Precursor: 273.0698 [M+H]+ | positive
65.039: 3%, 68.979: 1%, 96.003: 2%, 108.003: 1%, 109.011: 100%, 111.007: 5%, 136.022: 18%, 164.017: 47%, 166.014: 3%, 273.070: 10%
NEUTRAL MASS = 272.0619
FORMULA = C14H12N2O2S
SMILES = Cc1ccn(Cc2coc(-c3cccs3)n2)c(=O)c1
INSTRUMENT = Bruker timsTOF Pro 2
COLLISION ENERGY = 20/40/60 eV combined
CCS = 157.1
